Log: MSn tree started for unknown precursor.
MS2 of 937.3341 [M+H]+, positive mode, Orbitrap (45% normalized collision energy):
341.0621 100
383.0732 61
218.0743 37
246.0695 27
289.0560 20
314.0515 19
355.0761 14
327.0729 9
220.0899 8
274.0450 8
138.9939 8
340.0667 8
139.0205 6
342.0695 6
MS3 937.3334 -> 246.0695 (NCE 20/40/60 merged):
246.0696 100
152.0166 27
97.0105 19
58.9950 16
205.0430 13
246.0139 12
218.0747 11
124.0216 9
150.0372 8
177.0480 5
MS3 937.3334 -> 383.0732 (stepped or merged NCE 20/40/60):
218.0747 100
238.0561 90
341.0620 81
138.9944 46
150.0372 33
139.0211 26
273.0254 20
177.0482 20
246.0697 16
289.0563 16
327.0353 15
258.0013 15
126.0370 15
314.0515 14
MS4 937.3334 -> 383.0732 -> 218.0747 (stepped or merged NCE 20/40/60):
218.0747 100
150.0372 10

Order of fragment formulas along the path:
C48H55Cl2N10O2S2+ -(C29H39ClN6OS)-> C19H16ClN4OS+
1. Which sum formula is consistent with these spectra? C48H54Cl2N10O2S2
2. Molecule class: Thienodiazepines
3. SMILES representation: Cc1sc2c(c1C)C(c1ccc(Cl)cc1)=NC(CC(=O)NCCCCCCCCCCNC(=O)CC1N=C(c3ccc(Cl)cc3)c3c(sc(C)c3C)-n3c(C)nnc31)c1nnc(C)n1-2
